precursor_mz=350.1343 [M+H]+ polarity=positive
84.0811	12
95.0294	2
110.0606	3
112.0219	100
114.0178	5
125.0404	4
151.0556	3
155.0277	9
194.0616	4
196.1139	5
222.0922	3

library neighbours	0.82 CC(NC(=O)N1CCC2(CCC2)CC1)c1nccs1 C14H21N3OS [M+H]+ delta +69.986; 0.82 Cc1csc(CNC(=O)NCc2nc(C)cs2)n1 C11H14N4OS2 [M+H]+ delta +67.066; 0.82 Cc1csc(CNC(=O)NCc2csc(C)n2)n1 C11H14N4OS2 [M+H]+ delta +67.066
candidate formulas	C19H24ClNOS (+0.9 ppm), C17H20FN3O2S (+2.9 ppm), C11H23Cl2F2N5O (+6.4 ppm), C22H20FNS (-8.7 ppm); 75 CHNOPSFCl formulas within 10 ppm
formula	C17H20FN3O2S
precursor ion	C17H21FN3O2S+
diagnostic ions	84.0811 = tetrahydropyridinium (piperidine type)
smiles	CC(NC(=O)N1CCC(Oc2ccc(F)cc2)CC1)c1nccs1
instrument	Bruker timsTOF Pro 2
collision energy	40 eV
ccs	186.7
